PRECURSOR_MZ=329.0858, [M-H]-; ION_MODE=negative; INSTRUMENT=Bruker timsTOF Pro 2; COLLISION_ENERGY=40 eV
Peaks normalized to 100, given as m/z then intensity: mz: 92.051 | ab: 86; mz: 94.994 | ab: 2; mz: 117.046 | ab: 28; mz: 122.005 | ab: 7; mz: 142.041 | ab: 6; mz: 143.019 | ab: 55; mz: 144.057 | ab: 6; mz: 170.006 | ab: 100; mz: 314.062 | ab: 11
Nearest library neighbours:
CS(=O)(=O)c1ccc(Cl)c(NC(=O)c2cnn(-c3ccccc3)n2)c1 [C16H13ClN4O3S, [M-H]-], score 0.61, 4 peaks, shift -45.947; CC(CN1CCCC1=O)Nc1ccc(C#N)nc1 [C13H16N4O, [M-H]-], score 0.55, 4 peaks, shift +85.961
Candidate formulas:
C16H12F2N4O2 (+0.7 ppm), C10H14F4N4O4 (-6.2 ppm), C10H17ClF2N4O4 (+7.4 ppm); 79 CHNOPSFCl formulas within 10 ppm
Empirical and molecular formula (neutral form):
C16H12F2N4O2
Write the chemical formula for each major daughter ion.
314.062 C15H8F2N4O2-, 170.006 C7H2F2NO2-, 122.005 C6HFNO-
What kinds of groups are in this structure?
amide, methoxy, benzene ring, aryl fluoride
Assigned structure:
c1(NC(=O)c2cnn(-c3ccccc3)n2)cc(F)c(OC)c(F)c1
